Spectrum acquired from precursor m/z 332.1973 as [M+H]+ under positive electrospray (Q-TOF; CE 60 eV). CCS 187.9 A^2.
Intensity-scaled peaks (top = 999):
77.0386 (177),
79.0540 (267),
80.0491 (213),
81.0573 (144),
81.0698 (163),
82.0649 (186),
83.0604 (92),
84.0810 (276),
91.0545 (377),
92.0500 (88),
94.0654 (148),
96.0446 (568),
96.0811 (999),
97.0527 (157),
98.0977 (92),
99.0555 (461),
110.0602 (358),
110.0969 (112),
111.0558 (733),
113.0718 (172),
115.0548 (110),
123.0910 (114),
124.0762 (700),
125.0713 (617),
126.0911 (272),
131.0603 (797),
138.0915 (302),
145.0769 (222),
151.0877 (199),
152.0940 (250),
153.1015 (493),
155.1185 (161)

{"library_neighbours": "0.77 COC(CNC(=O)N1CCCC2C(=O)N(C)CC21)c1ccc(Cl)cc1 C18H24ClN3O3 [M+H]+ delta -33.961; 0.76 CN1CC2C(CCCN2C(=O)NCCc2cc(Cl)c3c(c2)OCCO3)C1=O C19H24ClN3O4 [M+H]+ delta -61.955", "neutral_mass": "331.1896", "candidate_formulas": "C9H27FN7O3P (+1.0 ppm), C18H25N3O3 (+1.3 ppm), C16H27F2N3S (+2.0 ppm), C11H22FN9O2 (+6.0 ppm), C16H24F3N3O (+8.7 ppm); 24 CHNOPSFCl formulas within 10 ppm", "formula": "C18H25N3O3", "diagnostic_ions": "84.0810 = tetrahydropyridinium (piperidine type)", "name": "(4aR,7aS)-6-methyl-N-[2-(3-methylphenoxy)ethyl]-5-oxo-octahydro-1H-pyrrolo[3,4-b]pyridine-1-carboxamide", "smiles": "Cc1cccc(OCCNC(=O)N2CCCC3C(=O)N(C)CC32)c1"}
